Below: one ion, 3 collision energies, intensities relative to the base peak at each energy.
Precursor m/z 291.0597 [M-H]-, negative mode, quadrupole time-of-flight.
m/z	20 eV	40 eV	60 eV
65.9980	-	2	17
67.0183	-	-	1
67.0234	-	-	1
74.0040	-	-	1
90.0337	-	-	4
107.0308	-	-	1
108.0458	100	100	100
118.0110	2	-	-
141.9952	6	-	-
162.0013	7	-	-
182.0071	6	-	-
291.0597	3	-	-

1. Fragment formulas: 108.0458 C6H6NO-; 65.9980 C3NO-
2. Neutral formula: C11H11F3N2O4
3. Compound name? 3-[(5-cyclopropyl-1,2-oxazol-3-yl)formamido]-4,4,4-trifluorobutanoic acid
4. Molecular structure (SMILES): O=C(NC(CC(=O)O)C(F)(F)F)c1cc(C2CC2)on1
